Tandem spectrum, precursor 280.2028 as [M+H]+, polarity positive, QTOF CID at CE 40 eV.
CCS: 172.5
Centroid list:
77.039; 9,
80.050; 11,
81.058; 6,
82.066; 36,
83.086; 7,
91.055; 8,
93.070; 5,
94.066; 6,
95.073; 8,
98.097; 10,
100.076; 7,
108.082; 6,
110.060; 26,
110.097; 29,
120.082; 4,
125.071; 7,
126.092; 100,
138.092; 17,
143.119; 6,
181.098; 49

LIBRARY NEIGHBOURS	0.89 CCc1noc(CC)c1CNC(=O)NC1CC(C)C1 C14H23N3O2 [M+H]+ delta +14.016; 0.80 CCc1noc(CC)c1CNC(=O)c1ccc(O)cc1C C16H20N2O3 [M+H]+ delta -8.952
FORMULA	C15H25N3O2
SMILES	CCc1noc(CC)c1CNC(=O)NC1CCCC1C
NAME	3-[(3,5-diethyl-1,2-oxazol-4-yl)methyl]-1-(2-methylcyclopentyl)urea
